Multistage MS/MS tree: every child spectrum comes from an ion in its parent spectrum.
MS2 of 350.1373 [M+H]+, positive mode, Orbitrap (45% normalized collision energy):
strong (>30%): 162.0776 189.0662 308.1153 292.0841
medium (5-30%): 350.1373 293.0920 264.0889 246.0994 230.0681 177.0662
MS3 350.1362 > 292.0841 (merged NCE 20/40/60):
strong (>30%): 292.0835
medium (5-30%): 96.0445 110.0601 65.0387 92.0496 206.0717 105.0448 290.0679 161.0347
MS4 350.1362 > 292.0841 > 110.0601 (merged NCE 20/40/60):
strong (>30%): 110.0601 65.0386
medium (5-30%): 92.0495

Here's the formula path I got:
C17H16N7O2+ -(C2H6N2)-> C15H10N5O2+
Best-fit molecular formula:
C17H15N7O2
Class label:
Organoheterocyclic compounds > Diazanaphthalenes > Benzodiazines
What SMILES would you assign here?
n1(-c2ncnc3cc(OC)c(OC)cc23)nc(-c2ccccn2)nc1N
